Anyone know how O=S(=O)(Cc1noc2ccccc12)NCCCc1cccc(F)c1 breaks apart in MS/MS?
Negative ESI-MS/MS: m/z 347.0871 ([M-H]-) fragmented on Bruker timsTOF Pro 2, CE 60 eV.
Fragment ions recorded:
90.0344 6
93.0341 19
106.0429 2
109.0464 2
118.0301 100
